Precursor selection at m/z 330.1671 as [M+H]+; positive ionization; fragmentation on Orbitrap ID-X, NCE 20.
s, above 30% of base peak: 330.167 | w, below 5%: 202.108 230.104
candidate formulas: C15H19N7O2 (-0.6 ppm), C12H28FN3O2S2 (-2.7 ppm), C12H20FN7O3 (-4.1 ppm); 19 CHNOPSFCl formulas within 5 ppm
formula: C15H19N7O2
smiles: C1C(=O)NCCN1C(=O)C1CCN(c2ccc3nncn3n2)CC1
